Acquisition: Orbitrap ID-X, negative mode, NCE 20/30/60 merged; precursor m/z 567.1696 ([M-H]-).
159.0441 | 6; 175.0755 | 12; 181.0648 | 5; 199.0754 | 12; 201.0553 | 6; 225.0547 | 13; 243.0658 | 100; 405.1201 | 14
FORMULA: C26H32O14
FRAGMENTS: 243.0658 C14H11O4-; 225.0547 C14H9O3-; 201.0553 C12H9O3-; 199.0754 C13H11O2-; 181.0648 C13H9O-; 159.0441 C10H7O2-
RDBE: 11
CLASS: Stilbenes / Stilbene glycosides
NP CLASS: Shikimates and Phenylpropanoids; Stilbenoids; Monomeric stilbenes
SMILES: OCC1OC(Oc2cc(O)cc(C=Cc3ccc(OC4OC(CO)C(O)C(O)C4O)cc3O)c2)C(O)C(O)C1O
NAME: Mulberroside A
REPORTED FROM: Morus alba, Morus nigra and 1 more
